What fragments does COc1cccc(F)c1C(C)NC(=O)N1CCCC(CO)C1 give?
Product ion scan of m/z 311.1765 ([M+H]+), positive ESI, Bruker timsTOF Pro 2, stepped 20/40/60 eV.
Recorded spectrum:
98.098   12
103.055   35
116.108   41
138.048   13
142.087   22
153.072   100
159.114   31
311.177   20
CCS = 169.4
